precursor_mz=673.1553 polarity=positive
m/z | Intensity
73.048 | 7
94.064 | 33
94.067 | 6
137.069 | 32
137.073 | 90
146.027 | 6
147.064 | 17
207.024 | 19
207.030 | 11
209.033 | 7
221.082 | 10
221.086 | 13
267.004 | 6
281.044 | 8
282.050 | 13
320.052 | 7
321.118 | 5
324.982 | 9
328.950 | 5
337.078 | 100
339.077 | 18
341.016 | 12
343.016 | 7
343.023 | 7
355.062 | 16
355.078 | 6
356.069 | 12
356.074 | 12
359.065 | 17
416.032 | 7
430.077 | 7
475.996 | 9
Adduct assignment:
[2M+H]+
Formula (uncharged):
C16H14F2N2O2S
Candidate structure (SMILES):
NC(=O)c1cccc(NC(=O)CCSc2ccc(F)c(F)c2)c1
Instrument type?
Bruker timsTOF Pro 2
Energy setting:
stepped 20/40/60 eV
CCS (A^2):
240.0
